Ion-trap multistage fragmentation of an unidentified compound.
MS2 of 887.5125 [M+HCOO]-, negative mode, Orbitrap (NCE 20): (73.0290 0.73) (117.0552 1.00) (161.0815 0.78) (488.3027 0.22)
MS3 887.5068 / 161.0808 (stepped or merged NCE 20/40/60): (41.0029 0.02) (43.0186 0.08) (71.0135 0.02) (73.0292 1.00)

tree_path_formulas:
C44H75N2O16-, minus C37H62N2O12 gives C7H13O4-
- Give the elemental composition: C43H74N2O14
- Molecule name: Spiramycin
- Best-matching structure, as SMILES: COC1C(O)CC(=O)OC(C)CC=CC=CC(OC2CCC(N(C)C)C(C)O2)C(C)CC(CC=O)C1OC1OC(C)C(OC2CC(C)(O)C(O)C(C)O2)C(N(C)C)C1O
- List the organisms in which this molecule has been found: Streptomyces ambofaciens, Streptomyces albofaciens
